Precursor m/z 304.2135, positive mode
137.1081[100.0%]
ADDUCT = [M+H]+
NEUTRAL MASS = 303.2059
FORMULA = C16H25N5O
FRAGMENTS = 137.1081 C8H13N2+
NAME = 5-cyclohexyl-N-[(1-ethyl-3,5-dimethyl-1H-pyrazol-4-yl)methyl]-1,3,4-oxadiazol-2-amine
SMILES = CCn1nc(C)c(CNc2nnc(C3CCCCC3)o2)c1C
INSTRUMENT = Bruker timsTOF Pro 2
COLLISION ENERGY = 20 eV
CCS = 182.7
